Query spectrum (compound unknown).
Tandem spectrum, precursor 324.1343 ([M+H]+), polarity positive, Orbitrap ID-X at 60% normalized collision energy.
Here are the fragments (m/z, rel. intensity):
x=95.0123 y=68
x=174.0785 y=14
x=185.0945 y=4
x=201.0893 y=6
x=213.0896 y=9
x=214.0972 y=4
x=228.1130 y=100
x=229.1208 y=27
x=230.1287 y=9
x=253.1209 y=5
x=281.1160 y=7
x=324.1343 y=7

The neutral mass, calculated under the [M+H]+ assumption, is 324.1343 - 1.0073 = 323.1270 Da.
Q: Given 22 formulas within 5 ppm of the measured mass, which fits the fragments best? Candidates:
C18H17N3O3 +0.1 ppm, 100%
C9H19FN7O3P -0.2 ppm, 100%
C13H18ClN7O +2.7 ppm, 100%
C12H18N7O2P +3.3 ppm, 100%
C11H14FN9O2 +4.9 ppm, 100%
Tied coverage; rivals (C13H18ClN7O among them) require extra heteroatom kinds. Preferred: C18H17N3O3, +0.1 ppm, RDBE 12.
Annotated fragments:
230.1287 C13H16N3O+, loss of C5H2O2
228.1130 C13H14N3O+, loss of C5H4O2
214.0972 C12H12N3O+, loss of C6H6O2
213.0896 C12H11N3O+, loss of C6H7O2
201.0893 C11H11N3O+, loss of C7H7O2
174.0785 C10H10N2O+, loss of C8H8NO2
95.0123 C5H3O2+, loss of C13H15N3O
Result: 8-(FURAN-2-CARBONYL)-2-(3-METHOXYPHENYL)-5H,6H,7H,8H-IMIDAZO[1,2-A]PYRIMIDINE | C18H17N3O3 | COc1cccc(-c2cn3c(n2)N(C(=O)c2ccco2)CCC3)c1
